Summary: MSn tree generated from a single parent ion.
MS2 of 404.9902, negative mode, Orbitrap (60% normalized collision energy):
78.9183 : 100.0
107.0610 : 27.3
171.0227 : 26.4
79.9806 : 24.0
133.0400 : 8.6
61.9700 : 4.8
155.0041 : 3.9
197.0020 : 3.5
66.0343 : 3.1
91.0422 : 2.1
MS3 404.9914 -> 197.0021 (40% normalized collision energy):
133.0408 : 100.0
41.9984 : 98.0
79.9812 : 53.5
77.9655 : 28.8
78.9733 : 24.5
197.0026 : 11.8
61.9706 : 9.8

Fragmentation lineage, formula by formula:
C17H14BrN2O3S- -(C10H9Br)-> C7H5N2O3S-
Adduct: [M-H]-
Formula: C17H15BrN2O3S
Smiles: NS(=O)(=O)c1cccc(NC(=O)C2C3Cc4c(Br)cccc4C32)c1
